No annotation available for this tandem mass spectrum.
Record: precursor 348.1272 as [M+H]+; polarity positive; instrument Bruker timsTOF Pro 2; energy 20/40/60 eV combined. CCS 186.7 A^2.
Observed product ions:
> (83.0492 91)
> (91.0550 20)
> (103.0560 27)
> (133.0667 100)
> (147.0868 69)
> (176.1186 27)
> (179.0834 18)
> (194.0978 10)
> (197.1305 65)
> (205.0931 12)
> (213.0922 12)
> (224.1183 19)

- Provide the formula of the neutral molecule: C18H21NO4S
- What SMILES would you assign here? COc1ccc(C)cc1S(=O)(=O)NCC1CCOc2ccccc21
